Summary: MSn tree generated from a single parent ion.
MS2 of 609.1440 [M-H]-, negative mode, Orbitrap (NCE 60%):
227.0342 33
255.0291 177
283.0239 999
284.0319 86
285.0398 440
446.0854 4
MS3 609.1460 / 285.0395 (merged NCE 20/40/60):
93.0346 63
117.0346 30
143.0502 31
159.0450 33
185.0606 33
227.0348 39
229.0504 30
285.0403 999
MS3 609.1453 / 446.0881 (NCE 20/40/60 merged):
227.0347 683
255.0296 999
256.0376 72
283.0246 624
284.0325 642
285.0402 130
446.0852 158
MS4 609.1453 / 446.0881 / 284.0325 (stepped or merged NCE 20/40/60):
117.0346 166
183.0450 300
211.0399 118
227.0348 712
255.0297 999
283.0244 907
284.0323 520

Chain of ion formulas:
C27H29O16-, minus C12H20O10 gives C15H9O6-
C27H29O16-, minus C6H11O5 gives C21H18O11-, minus C6H10O5 gives C15H8O6-
MolecularFormula:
C27H30O16
What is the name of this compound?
Kaempferol 3,7-diglucoside
Suggested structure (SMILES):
O=c1c(OC2OC(CO)C(O)C(O)C2O)c(-c2ccc(O)cc2)oc2cc(OC3OC(CO)C(O)C(O)C3O)cc(O)c12
